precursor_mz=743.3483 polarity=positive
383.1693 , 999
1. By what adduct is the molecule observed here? [2M+Na]+
2. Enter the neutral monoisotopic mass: 360.1798
3. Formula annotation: C18H24N4O4
4. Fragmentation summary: 383.1693 C18H24N4NaO4+
5. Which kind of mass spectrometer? Bruker timsTOF Pro 2
6. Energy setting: stepped 20/40/60 eV
7. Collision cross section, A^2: 275.3
